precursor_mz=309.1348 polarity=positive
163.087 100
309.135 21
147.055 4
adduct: [M+H]+
formula: C17H16N4O2
precursor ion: C17H17N4O2+
smiles: O=C(NCCCn1cnc2ccccc2c1=O)c1ccncc1
instrument: Orbitrap ID-X
collision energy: NCE 20
